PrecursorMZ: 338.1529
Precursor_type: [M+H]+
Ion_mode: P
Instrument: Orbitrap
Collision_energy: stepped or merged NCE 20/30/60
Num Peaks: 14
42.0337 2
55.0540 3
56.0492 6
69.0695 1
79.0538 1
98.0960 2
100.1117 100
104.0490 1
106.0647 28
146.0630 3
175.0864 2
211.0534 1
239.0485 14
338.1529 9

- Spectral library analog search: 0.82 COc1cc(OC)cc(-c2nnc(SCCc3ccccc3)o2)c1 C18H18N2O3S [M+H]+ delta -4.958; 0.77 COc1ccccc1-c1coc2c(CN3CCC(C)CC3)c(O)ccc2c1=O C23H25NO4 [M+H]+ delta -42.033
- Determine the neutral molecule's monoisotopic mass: 337.1460
- Formula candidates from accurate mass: C15H25ClFNO4 (0.0 ppm), C14H25F2N3S2 (-0.5 ppm), C16H23N3O3S (-1.2 ppm), C9H17F6N7 (+2.0 ppm), C24H19NO (-3.1 ppm); 23 CHNOPSFCl formulas within 5 ppm
- Suggest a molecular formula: C16H23N3O3S
- Resolved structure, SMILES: CC1CCN(S(=O)(=O)NC2CCN(c3ccccc3)C2=O)CC1
